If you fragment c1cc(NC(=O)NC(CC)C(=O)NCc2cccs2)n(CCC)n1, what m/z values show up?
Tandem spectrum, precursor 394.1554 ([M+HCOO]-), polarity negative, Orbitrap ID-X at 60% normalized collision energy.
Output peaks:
| m/z | rel. int. | ion |
|---|---|---|
| 41.9979 | 443 | CNO- |
| 82.0403 | 346 |  |
| 82.9953 | 999 |  |
| 97.0035 | 88 |  |
| 111.0556 | 99 |  |
| 113.0712 | 33 |  |
| 118.0323 | 38 |  |
| 124.0871 | 64 |  |
| 163.0866 | 54 |  |
| 194.0143 | 155 |  |
| 197.0741 | 444 |  |
| 223.0533 | 94 |  |
